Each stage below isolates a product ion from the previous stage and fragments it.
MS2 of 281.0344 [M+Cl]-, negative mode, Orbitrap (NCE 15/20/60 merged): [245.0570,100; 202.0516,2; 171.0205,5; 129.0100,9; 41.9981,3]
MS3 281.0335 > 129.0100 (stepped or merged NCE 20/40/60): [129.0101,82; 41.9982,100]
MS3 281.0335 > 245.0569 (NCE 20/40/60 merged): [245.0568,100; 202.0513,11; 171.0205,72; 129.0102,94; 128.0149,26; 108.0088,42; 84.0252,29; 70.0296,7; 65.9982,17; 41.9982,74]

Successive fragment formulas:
C9H11ClFN2O5- -(C5H9ClO3)-> C4H2FN2O2-
C9H11ClFN2O5- -(ClH)-> C9H10FN2O5-
What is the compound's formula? C9H11FN2O5. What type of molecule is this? Nucleosides, nucleotides, and analogues > 5-deoxyribonucleosides. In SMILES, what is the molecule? CC1OC(n2cc(F)c(=O)[nH]c2=O)C(O)C1O. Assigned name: doxifluridine.
